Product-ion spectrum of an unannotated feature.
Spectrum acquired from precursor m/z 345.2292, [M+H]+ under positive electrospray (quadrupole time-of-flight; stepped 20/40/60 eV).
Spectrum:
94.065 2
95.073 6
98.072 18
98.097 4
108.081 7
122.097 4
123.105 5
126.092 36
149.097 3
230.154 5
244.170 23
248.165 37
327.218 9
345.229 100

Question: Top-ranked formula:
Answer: C19H28N4O2
Question: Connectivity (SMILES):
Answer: Cc1ccc(C)c(OCCN2CCCC(O)(Cc3nncn3C)C2)c1
